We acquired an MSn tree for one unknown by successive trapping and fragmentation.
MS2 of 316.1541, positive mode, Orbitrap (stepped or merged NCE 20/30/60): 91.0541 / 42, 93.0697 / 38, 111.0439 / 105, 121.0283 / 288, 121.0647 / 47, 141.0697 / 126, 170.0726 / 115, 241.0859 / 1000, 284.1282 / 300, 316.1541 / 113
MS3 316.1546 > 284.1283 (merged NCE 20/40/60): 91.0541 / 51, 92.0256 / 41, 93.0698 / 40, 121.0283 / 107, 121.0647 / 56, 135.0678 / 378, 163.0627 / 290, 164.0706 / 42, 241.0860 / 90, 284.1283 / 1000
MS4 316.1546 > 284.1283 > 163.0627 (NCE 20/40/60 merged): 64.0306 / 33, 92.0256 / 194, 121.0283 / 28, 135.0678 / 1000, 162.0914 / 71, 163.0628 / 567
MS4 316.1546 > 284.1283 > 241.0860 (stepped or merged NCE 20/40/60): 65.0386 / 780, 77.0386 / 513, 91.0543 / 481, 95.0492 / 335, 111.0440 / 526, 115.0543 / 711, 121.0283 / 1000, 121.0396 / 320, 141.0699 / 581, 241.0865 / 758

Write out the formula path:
C18H22NO4+ -(CH4O)-> C17H18NO3+ -(C8H9O)-> C9H9NO2+
C18H22NO4+ -(CH4O)-> C17H18NO3+ -(C2H5N)-> C15H13O3+
Which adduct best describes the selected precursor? [M+H]+
What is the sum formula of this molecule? C18H21NO4
Q: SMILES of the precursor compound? COCCNC(=O)c1cccc(OCCOc2ccccc2)c1
